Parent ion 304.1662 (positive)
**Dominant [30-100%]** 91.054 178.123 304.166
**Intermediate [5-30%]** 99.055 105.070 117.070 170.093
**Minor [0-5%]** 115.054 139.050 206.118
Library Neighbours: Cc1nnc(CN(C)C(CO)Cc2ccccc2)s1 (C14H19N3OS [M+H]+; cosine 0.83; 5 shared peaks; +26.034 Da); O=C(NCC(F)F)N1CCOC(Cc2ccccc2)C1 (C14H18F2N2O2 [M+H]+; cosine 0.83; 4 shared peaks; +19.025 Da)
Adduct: [M+H]+
Formula: C16H21N3O3
Diagnostic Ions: 91.054 = benzyl/tropylium
Smiles: Cc1cc(NC(=O)CN(C)C(CO)Cc2ccccc2)no1
Instrument: Bruker timsTOF Pro 2
Collision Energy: stepped 20/40/60 eV
Ccs: 170.8
